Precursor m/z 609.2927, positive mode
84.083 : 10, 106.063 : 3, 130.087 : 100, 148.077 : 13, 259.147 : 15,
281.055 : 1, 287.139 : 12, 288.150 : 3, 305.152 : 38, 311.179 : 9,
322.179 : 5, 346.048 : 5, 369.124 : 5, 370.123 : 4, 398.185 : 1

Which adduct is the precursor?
[2M+H]+
Monoisotopic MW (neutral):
304.1423
MolecularFormula:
C16H20N2O4
Annotated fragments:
287.139 C16H19N2O3+; 148.077 C9H10NO+; 130.087 C6H12NO2+
Canonical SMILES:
CC(=O)Nc1ccc(CC(=O)N(C2CC2)C(C)C(=O)O)cc1
What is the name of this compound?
2-[N-cyclopropyl-2-(4-acetamidophenyl)acetamido]propanoic acid
Instrument:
Bruker timsTOF Pro 2
Collision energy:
40 eV
CCS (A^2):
234.5
